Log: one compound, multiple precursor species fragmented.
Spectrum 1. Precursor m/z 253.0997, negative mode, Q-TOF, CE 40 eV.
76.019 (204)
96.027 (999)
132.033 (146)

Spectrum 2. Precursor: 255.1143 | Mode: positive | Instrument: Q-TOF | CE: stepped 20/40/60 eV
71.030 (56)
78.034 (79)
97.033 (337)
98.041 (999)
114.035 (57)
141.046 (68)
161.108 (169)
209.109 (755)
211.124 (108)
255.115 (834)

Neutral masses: 254.1070 from 253.0997 as [M-H]-, 254.1070 from 255.1143 as [M+H]+.
{"formula": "C12H15FN2O3", "fragments": "from the [M-H]- precursor, 132.033 C7H4N2O-, 96.027 C5H3FN-, 76.019 C5H2N-", "smiles": "CCC(C)C(NC(=O)c1ccncc1F)C(=O)O"}
